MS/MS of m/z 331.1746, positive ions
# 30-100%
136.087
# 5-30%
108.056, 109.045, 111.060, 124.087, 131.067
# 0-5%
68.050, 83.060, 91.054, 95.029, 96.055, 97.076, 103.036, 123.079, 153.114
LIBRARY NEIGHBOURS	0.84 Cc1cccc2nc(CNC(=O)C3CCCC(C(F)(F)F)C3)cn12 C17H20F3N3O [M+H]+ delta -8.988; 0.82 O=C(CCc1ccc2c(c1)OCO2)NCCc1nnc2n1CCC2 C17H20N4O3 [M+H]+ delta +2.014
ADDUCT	[M+H]+
NEUTRAL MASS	330.1667
FORMULA	C15H21F3N4O
PRECURSOR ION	C15H22F3N4O+
SMILES	C(CNC(=O)C1CCCCC1C(F)(F)F)c1nnc2n1CCC2
INSTRUMENT	Bruker timsTOF Pro 2
COLLISION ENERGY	60 eV
CCS	172.5
